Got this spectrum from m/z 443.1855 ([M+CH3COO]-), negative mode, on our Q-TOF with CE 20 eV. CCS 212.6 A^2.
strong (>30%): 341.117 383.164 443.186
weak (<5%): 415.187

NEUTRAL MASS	384.1719
FORMULA	C18H28N2O5S
FRAGMENTS	383.164 C18H27N2O5S-; 341.117 C15H21N2O5S-
GROUPS	ester; methoxy; tertiary amine; sulfonamide; benzene ring; morpholine
SMILES	COC(=O)c1ccc(C)c(S(=O)(=O)NCC2CN(CC(C)C)CCO2)c1
